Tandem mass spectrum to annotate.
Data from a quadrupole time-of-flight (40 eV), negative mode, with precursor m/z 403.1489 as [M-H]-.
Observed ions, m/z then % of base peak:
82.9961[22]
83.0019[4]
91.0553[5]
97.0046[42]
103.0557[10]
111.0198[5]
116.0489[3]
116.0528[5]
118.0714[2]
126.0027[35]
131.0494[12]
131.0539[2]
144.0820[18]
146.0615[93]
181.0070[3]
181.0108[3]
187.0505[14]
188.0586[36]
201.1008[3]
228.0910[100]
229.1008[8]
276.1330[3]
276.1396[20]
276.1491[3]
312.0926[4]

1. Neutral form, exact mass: 404.1558
2. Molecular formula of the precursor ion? C24H23N2O2S-
3. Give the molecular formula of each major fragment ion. 276.1396 C19H18NO-, 228.0910 C13H12N2O2-, 188.0586 C10H8N2O2-, 187.0505 C10H7N2O2-, 146.0615 C9H8NO-, 144.0820 C10H10N-, 126.0027 C5H4NOS-, 82.9961 C4H3S-
4. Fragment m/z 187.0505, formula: C10H7N2O2-
5. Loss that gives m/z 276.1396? C5H5NOS
6. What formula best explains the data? C24H24N2O2S
7. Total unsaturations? 14
8. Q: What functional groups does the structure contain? amide; benzene ring; thiophene
9. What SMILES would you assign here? c1ccc(CC(NC(=O)c2cccs2)C(=O)NC2CCCc3ccccc32)cc1
